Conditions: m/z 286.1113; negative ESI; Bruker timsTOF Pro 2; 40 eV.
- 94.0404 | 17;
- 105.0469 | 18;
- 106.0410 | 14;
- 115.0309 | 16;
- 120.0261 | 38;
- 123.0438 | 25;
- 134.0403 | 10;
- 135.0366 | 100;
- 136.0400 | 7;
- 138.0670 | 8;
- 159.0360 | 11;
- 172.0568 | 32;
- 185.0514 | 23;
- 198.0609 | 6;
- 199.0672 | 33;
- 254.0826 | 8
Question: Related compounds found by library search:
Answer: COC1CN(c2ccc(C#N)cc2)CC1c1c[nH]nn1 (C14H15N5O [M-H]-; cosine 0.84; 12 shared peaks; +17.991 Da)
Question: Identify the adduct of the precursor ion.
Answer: [M-H]-
Question: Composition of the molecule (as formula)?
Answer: C14H14FN5O
Question: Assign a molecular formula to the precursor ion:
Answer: C14H13FN5O-
Question: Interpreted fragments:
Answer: 199.0672 C12H8FN2-; 172.0568 C11H7FN-; 135.0366 C7H4FN2-; 123.0438 C5H5N3O-; 120.0261 C7H3FN-
Question: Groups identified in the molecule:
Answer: methoxy; aniline nitrogen; nitrile; benzene ring; pyrrolidine; aryl fluoride
Question: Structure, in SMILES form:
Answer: COC1CN(c2cccc(F)c2C#N)CC1c1c[nH]nn1
